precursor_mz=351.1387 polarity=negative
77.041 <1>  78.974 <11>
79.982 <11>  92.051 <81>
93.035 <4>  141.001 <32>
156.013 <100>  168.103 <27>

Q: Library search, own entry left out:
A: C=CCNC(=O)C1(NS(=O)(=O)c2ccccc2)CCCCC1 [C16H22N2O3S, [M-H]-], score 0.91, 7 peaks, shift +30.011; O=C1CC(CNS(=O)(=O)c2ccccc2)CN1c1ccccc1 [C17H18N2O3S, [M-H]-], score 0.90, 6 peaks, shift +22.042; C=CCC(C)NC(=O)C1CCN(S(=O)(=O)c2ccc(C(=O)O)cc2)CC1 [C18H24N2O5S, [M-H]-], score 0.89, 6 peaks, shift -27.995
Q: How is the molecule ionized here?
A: [M-H]-
Q: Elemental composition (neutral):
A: C17H24N2O4S
Q: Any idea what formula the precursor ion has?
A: C17H23N2O4S-
Q: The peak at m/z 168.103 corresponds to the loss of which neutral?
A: C8H9NO2S
Q: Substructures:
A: carboxylic acid, tertiary amine, sulfonamide, benzene ring, pyrrolidine
Q: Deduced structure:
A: O=C(O)C1CC2CCCCC2N1CCNS(=O)(=O)c1ccccc1
Q: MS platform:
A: Bruker timsTOF Pro 2
Q: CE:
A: 60 eV
Q: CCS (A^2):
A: 179.6
